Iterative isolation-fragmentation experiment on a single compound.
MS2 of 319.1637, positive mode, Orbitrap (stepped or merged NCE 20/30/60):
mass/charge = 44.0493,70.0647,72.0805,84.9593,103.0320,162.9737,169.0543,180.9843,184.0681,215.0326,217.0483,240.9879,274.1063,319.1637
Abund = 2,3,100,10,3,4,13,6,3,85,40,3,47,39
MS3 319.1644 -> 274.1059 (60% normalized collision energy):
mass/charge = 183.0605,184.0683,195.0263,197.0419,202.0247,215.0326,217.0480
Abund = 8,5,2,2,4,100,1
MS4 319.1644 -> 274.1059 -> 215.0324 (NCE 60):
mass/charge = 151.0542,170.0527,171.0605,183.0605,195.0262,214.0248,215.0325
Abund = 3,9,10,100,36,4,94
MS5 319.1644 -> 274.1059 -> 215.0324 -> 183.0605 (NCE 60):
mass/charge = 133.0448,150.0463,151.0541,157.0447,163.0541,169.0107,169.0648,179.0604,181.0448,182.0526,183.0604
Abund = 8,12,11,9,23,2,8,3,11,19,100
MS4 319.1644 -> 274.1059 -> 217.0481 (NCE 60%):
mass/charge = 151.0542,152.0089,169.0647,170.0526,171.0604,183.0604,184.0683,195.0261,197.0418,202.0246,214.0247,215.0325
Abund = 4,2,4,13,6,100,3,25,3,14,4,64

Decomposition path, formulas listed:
C18H24FN2S+ -(C2H7N)-> C16H17FNS+ -(C3H9N)-> C13H8FS+ -(S)-> C13H8F+
C18H24FN2S+ -(C2H7N)-> C16H17FNS+ -(C3H7N)-> C13H10FS+
{"adduct": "[M+H]+", "formula": "C18H23FN2S", "smiles": "CN(C)CCN(C)Cc1ccccc1Sc1ccccc1F"}
